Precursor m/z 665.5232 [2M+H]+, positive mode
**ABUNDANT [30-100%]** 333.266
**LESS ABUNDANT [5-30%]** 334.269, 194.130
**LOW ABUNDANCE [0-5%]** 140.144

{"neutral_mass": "332.2576", "formula": "C19H32N4O", "fragments": "333.266 C19H33N4O+; 194.130 C10H16N3O+", "smiles": "CCc1c(NC(=O)N2CCC(C)C3(CCC3)C2)cnn1CC(C)C", "instrument": "Bruker timsTOF Pro 2", "collision_energy": "40 eV", "ccs": "272.9"}
